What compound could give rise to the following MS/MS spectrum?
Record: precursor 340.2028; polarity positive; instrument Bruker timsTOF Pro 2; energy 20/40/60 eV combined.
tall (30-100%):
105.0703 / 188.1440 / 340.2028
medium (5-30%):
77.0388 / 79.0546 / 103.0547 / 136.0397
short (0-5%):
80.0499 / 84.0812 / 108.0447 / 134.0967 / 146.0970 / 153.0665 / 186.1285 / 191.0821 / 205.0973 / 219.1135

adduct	[M+H]+
precursor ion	C20H26N3O2+
fragments	188.1440 C13H18N+; 105.0703 C8H9+; 103.0547 C8H7+; 79.0546 C6H7+; 77.0388 C6H5+
formula	C20H25N3O2
smiles	O=C(NC1CCN(CCc2ccccc2)CC1)c1ccn(C)c(=O)c1
